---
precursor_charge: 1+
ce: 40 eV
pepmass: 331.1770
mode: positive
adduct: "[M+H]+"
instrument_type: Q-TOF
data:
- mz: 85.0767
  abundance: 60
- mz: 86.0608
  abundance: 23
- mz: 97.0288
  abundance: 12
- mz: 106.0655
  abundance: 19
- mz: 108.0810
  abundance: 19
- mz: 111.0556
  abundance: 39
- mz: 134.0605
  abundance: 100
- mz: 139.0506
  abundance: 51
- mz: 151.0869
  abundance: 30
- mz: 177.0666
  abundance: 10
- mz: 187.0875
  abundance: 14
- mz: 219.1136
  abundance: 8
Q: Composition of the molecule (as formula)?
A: C17H22N4O3
Q: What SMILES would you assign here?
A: CCCc1noc(CCCC(=O)Nc2ccc(C(N)=O)c(C)c2)n1
